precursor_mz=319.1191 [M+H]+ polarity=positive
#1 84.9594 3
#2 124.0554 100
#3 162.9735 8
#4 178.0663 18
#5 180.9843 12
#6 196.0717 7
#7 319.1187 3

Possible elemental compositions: C12H19ClF4N2O (-1.2 ppm), C11H24Cl2N2O4 (+1.6 ppm), C10H24ClN2O5P (+2.2 ppm), C15H15FN4O3 (-3.1 ppm), C13H15ClN8 (+3.2 ppm); 31 CHNOPSFCl formulas within 5 ppm. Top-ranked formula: C15H15FN4O3. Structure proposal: Cc1noc(CNC(=O)C2CC(=O)N(c3ccc(F)cc3)C2)n1. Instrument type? Orbitrap ID-X. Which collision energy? NCE 30.
